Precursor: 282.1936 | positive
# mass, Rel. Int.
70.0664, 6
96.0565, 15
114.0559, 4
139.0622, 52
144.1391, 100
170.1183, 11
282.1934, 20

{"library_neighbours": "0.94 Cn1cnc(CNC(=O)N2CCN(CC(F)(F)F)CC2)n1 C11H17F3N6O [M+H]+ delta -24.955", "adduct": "[M+H]+", "candidate_formulas": "C10H24FN5O3 (0.0 ppm), C12H28ClN3O2 (-2.4 ppm), C13H23N5O2 (+4.1 ppm), C8H21F2N9 (-8.8 ppm); 8 CHNOPSFCl formulas within 10 ppm", "formula": "C13H23N5O2", "fragments": "170.1183 C9H16NO2+; 144.1391 C8H18NO+; 139.0622 C5H7N4O+; 96.0565 C4H6N3+; 70.0664 C4H8N+", "smiles": "CC(C)COC1CCN(C(=O)NCc2ncn(C)n2)C1", "instrument": "Bruker timsTOF Pro 2", "collision_energy": "20 eV"}
